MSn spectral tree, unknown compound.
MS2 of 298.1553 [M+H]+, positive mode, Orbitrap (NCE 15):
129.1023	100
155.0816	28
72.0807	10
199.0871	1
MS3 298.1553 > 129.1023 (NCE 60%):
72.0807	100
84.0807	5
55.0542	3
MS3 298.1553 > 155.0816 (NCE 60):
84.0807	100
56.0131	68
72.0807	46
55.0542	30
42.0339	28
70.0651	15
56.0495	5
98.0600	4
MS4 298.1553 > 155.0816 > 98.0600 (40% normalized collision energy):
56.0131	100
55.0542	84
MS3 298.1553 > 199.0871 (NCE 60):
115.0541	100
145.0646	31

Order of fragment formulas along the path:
C17H20N3O2+ -(C11H7NO)-> C6H13N2O+
C17H20N3O2+ -(C10H9N)-> C7H11N2O2+ -(C2H3NO)-> C5H8NO+
C17H20N3O2+ -(C5H9NO)-> C12H11N2O+
What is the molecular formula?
C17H19N3O2
Which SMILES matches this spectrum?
O=C(NCC(=O)N1CCCC1)Nc1ccc2ccccc2c1
